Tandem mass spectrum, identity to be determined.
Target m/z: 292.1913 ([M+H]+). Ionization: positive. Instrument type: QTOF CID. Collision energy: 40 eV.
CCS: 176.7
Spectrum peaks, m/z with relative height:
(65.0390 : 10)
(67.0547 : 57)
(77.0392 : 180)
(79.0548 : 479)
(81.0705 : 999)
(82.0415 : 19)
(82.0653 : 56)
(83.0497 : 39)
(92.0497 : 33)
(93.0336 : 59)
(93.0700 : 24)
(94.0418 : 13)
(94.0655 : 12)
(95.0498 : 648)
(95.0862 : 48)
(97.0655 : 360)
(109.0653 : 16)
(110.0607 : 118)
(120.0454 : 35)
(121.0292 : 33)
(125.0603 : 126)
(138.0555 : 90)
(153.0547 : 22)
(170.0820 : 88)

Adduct [M+H]+ -> M = 292.1913 - 1.0073 = 291.1840 Da
Against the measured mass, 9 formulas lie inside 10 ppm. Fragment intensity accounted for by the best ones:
C17H25NO3 +2.0 ppm, 98%
C11H26N5O2P +5.5 ppm, 86%
C10H22FN7O2 +7.3 ppm, 87%
Fragment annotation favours C17H25NO3, with a +2.0 ppm error and RDBE of 6.
Subformula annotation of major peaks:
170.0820 C8H12NO3+, loss of C9H14
138.0555 C7H8NO2+, loss of C10H18O
125.0603 C7H9O2+, loss of C10H17NO
110.0607 C6H8NO+, loss of C11H18O2
97.0655 C6H9O+, loss of C11H17NO2
95.0498 C6H7O+, loss of C11H19NO2
81.0705 C6H9+, loss of C11H17NO3
79.0548 C6H7+, loss of C11H19NO3
77.0392 C6H5+, loss of C11H21NO3
In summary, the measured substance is COC(=O)C12CC(C(=O)NC(C3CCC3)C3CCC3)(C1)C2, of composition C17H25NO3.
